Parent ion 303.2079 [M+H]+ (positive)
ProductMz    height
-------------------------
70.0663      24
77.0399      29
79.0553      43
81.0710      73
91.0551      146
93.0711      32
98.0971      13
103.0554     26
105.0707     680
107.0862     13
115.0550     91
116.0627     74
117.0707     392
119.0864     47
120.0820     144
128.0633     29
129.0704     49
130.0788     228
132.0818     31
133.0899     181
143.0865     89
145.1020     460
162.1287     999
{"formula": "C18H26N2O2", "fragments": "162.1287 C11H16N+; 145.1020 C11H13+; 130.0788 C10H10+; 117.0707 C9H9+; 105.0707 C8H9+", "rdbe": "7", "name": "1-(4-hydroxycyclohexyl)-3-{[1-(2-methylphenyl)cyclopropyl]methyl}urea", "smiles": "c1cccc(C)c1C1(CNC(=O)NC2CCC(O)CC2)CC1", "instrument": "Bruker timsTOF Pro 2", "collision_energy": "40 eV", "ccs": "176.1"}
